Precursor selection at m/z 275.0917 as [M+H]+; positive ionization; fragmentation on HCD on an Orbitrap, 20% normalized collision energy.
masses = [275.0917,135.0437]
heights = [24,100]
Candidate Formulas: C15H14O5 (+1.1 ppm), C10H17F3O3S (-2.3 ppm), C12H15FO6 (-3.1 ppm), C8H11F5N4O (-3.2 ppm); 18 CHNOPSFCl formulas within 5 ppm
Formula: C15H14O5
Precursor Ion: C15H15O5+
Fragments: 135.0437 C8H7O2+
Diagnostic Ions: 135.0437 = methylenedioxybenzyl or methoxybenzoyl
Class: Phenylpropanoids and polyketides > Kavalactones
Np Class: Shikimates and Phenylpropanoids; Styrylpyrones; Kavalactones and derivatives
Smiles: COc1cc(CCc2ccc3c(c2)OCO3)oc(=O)c1
Name: 6-[2-(1,3-benzodioxol-5-yl)ethyl]-4-methoxypyran-2-one
